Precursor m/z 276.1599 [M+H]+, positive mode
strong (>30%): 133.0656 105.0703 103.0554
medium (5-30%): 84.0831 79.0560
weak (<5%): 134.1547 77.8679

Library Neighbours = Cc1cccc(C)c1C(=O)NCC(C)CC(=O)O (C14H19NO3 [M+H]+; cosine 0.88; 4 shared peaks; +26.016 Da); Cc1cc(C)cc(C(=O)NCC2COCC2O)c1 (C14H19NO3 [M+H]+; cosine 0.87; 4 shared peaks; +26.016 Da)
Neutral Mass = 275.1521
Candidate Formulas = C9H21N7OS (-0.7 ppm), C16H21NO3 (+1.7 ppm), C13H22FNO4 (-2.4 ppm), C10H22N5O2P (+5.5 ppm), C14H18FN5 (-7.3 ppm); 9 CHNOPSFCl formulas within 10 ppm
Formula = C16H21NO3
Fragments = 133.0656 C9H9O+, 105.0703 C8H9+, 103.0554 C8H7+, 84.0831 C5H10N+, 79.0560 C6H7+
Rdbe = 7
Smiles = O=C(CC1CCOc2ccccc21)N1CCCC1CO
Instrument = Bruker timsTOF Pro 2
Collision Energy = 60 eV
Ccs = 159.6
